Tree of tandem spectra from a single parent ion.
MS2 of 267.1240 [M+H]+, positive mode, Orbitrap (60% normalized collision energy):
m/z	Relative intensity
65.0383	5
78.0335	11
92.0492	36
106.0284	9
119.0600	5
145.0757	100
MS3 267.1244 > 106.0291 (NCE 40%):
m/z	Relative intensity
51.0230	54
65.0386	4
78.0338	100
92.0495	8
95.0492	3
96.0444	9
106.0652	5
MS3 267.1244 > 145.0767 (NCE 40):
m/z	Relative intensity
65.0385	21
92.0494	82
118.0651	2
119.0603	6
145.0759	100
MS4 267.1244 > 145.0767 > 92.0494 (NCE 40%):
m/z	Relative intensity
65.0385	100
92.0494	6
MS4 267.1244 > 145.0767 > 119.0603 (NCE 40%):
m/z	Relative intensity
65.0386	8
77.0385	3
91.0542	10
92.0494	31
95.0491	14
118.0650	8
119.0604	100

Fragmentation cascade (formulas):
C15H15N4O+ -(C9H11N3)-> C6H4NO+
C15H15N4O+ -(C6H6N2O)-> C9H9N2+ -(C3H3N)-> C6H6N+
C15H15N4O+ -(C6H6N2O)-> C9H9N2+ -(C2H2)-> C7H7N2+
{"formula": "C15H14N4O", "smiles": "CC(NC(=O)c1cccnc1)c1nc2ccccc2[nH]1", "name": "N-[1-(1H-benzimidazol-2-yl)ethyl]pyridine-3-carboxamide"}
